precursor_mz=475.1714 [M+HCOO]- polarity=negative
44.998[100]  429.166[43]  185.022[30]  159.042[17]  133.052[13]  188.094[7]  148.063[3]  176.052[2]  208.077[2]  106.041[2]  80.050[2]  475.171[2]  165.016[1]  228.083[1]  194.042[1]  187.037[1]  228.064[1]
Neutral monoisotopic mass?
430.1729
Empirical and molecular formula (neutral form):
C21H21F3N6O
Composition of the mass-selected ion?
C22H22F3N6O3-
Neutral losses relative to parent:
CH2O2 (formic acid from the adduct) to 429.166
What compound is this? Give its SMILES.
Cc1nnc2ccc(N3CC4CN(C(=O)Cc5cccc(C(F)(F)F)c5)CC4C3)nn12
Which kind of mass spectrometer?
Orbitrap ID-X, MSn scans merged into one pseudo-MS2
Which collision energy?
NCE 15/20/40/60 merged
